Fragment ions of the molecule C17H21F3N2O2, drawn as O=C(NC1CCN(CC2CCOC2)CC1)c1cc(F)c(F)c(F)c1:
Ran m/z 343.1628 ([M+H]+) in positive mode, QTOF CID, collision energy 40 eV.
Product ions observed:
Major (>30%): 98.097 [C6H12N+]
Moderate (5-30%): 343.163 [C17H22F3N2O2+]	271.105 [C13H14F3N2O+]	242.079 [C12H11F3NO+]	228.063 [C11H9F3NO+]	168.139 [C10H18NO+]	159.005 [C7H2F3O+]	70.065 [C4H8N+]
Collision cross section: 179.9
